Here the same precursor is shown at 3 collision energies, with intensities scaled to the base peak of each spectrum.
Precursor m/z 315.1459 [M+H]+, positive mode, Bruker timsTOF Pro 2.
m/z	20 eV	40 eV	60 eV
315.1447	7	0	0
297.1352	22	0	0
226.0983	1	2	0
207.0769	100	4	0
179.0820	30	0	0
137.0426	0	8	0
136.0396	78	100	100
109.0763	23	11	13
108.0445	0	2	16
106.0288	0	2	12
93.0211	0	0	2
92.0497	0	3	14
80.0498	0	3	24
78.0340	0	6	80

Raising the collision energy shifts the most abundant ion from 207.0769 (C10H11N2O3+) to 136.0396 (C7H6NO2+).
Question: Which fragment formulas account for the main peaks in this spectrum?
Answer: 297.1352 C16H17N4O2+, 207.0769 C10H11N2O3+, 179.0820 C9H11N2O2+, 136.0396 C7H6NO2+, 109.0763 C6H9N2+, 108.0445 C6H6NO+, 106.0288 C6H4NO+, 92.0497 C6H6N+
Question: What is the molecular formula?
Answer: C16H18N4O3
Question: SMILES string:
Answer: COc1ncccc1C(=O)N(C)CC(=O)Nc1cccc(C)n1
